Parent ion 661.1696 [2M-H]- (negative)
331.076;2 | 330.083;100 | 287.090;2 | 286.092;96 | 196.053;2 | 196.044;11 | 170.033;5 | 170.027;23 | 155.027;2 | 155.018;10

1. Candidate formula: C17H17NO4S
2. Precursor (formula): C34H33N2O8S2-
3. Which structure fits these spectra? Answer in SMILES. Cc1ccc(S(=O)(=O)NCC2Cc3ccccc32)cc1C(=O)O
4. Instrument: Bruker timsTOF Pro 2
5. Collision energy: 40 eV
6. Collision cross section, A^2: 247.8
